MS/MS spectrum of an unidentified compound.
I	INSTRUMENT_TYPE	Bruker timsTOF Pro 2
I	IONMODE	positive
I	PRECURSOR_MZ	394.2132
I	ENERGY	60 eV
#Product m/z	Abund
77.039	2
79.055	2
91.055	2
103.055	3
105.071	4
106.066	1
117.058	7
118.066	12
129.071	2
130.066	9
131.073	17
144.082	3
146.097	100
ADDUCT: [M+H]+
FRAGMENTS: 146.097 C10H12N+, 144.082 C10H10N+, 131.073 C9H9N+, 130.066 C9H8N+, 118.066 C8H8N+, 117.058 C8H7N+, 105.071 C8H9+
DIAGNOSTIC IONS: 91.055 = benzyl/tropylium; 77.039 = phenyl
FORMULA: C23H27N3O3
SMILES: C1COCCN1C(=O)c1cccc(NC(=O)C(C)N2CCc3ccccc32)c1C
NAME: 2-(2,3-dihydro-1H-indol-1-yl)-N-[2-methyl-3-(morpholine-4-carbonyl)phenyl]propanamide
